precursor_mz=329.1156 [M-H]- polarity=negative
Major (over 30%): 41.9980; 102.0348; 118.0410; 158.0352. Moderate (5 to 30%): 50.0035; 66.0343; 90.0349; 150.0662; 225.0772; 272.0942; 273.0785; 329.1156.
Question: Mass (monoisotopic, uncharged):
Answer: 330.1241
Question: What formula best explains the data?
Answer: C15H15FN6O2
Question: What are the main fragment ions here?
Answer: 225.0772 C12H9N4O-, 158.0352 C8H4N3O-, 118.0410 C6H4N3-, 50.0035 C3N-, 41.9980 CNO-
Question: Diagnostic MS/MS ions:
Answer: 41.9980 = cyanate
Question: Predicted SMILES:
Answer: Cc1noc(C2CC(F)CN2C(=O)Cn2nnc3ccccc32)n1
Question: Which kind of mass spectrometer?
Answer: Orbitrap ID-X, MSn scans merged into one pseudo-MS2
Question: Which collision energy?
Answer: NCE 20/30/40/60 merged
